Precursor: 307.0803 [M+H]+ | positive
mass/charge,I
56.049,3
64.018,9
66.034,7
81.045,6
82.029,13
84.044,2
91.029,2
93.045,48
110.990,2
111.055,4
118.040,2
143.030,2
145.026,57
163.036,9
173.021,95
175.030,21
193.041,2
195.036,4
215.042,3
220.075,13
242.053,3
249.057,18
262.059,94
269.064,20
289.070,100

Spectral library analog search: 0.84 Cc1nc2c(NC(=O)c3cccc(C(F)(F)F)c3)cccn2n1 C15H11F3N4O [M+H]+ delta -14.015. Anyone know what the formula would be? C14H9F3N4O. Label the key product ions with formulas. 289.070 C14H8F3N4+, 173.021 C8H4F3O+, 145.026 C7H4F3+. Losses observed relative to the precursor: H2O (water) to 289.070. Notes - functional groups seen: amide; benzene ring; pyridine; trifluoromethyl. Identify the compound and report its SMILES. O=C(Nc1cccn2cnnc12)c1cccc(C(F)(F)F)c1. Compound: N-{[1,2,4]TRIAZOLO[4,3-A]PYRIDIN-8-YL}-3-(TRIFLUOROMETHYL)BENZAMIDE. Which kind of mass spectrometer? Orbitrap ID-X. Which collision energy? NCE 60%.
